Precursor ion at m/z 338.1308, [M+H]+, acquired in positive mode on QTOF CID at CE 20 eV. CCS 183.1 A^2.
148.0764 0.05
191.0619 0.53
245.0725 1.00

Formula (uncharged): C19H16FN3O2
Annotate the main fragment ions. 245.0725 C13H10FN2O2+, 191.0619 C10H8FN2O+
Compound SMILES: O=C(CCn1nc(-c2ccc(F)cc2)ccc1=O)Nc1ccccc1
